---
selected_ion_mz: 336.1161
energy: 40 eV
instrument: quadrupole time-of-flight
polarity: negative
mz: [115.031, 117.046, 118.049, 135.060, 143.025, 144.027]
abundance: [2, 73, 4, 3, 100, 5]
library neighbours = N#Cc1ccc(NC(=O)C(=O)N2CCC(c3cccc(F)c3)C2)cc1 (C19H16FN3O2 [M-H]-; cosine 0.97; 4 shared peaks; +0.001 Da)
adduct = [M-H]-
candidate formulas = C20H20NO2P (+0.6 ppm), C12H21F5NO2P (+1.1 ppm), C11H18ClF2N7O (+1.3 ppm), C19H16FN3O2 (+2.1 ppm); 62 CHNOPSFCl formulas within 10 ppm
formula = C19H16FN3O2
smiles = N#Cc1cccc(NC(=O)C(=O)N2CCC(c3cccc(F)c3)C2)c1
